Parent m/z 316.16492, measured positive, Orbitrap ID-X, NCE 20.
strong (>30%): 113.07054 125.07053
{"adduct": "[M+H]+", "formula": "C17H21N3O3", "smiles": "COc1nn(C)cc1CNC(=O)C1(c2ccccc2)CC(O)C1"}
